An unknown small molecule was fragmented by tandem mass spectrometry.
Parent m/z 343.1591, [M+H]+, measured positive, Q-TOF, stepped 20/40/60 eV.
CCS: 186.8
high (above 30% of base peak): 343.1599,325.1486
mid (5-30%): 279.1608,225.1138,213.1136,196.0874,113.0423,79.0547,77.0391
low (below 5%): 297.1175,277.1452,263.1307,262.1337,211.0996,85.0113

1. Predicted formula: C18H22N4OS
2. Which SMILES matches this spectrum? c12c(nc(-c3ccccn3)nc1NCC1(O)CCSCC1)CCC2
